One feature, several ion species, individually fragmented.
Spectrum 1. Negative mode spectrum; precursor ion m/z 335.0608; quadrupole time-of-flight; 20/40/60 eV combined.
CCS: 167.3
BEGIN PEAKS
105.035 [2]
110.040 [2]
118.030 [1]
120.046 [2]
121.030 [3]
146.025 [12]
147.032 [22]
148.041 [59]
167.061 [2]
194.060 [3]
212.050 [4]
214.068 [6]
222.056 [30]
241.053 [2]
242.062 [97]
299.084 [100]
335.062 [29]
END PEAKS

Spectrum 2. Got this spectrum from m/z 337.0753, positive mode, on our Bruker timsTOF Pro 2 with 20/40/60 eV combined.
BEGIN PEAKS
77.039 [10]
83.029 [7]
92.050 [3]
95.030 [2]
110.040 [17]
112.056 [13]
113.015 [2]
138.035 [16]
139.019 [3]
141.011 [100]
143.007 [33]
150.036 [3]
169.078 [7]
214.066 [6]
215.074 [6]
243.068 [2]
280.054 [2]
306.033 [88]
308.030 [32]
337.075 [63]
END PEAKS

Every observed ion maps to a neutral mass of 336.0681 from 335.0608 as [M-H]-, 336.0680 from 337.0753 as [M+H]+.
What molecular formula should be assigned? C16H14ClFN2O3. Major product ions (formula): from the [M-H]- precursor, 299.084 C16H12FN2O3-; 242.062 C14H9FNO2-; 222.056 C14H8NO2-; 214.068 C13H9FNO-; 148.041 C8H6NO2-. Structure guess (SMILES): CNC(=O)c1cc(NC(=O)Cc2ccc(O)cc2Cl)ccc1F. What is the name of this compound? 5-[2-(2-chloro-4-hydroxyphenyl)acetamido]-2-fluoro-N-methylbenzamide.
